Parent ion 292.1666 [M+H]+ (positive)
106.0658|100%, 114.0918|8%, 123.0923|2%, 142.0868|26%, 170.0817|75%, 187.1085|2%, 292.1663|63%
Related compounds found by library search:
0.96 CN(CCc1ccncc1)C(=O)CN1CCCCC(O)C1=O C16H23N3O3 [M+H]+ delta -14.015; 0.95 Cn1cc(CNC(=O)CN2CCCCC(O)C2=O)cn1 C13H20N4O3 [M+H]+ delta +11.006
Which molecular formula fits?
C15H21N3O3
What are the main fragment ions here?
170.0817 C8H12NO3+, 142.0868 C7H12NO2+, 114.0918 C6H12NO+, 106.0658 C7H8N+
What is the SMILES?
O=C(CN1CCCCC(O)C1=O)NCCc1ccncc1
Instrument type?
Bruker timsTOF Pro 2
CE:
20 eV
CCS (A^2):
161.8
